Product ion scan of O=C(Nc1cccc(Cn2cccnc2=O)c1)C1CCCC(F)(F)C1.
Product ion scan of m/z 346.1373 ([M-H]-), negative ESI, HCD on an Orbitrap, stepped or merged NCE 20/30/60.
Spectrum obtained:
ProductMz rel_int ion
95.0246 999 C4H3N2O-
326.1306 681 C18H17FN3O2-
346.1368 486 C18H18F2N3O2-
200.0823 211 C11H10N3O-
41.9981 34 CNO-
306.1240 27 C18H16N3O2-
